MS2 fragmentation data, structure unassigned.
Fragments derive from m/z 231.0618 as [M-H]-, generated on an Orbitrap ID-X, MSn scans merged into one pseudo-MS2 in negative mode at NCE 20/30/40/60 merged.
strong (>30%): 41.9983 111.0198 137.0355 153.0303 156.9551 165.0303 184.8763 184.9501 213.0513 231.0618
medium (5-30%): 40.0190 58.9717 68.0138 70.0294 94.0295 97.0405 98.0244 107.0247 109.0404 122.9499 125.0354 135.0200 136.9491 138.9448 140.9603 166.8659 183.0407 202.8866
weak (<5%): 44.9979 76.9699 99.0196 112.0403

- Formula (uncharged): C8H12N2O6
- What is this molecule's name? kifunensine
- Annotation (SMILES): OC1C(O)C(O)C(CO)N2C(=O)C(=O)NC12
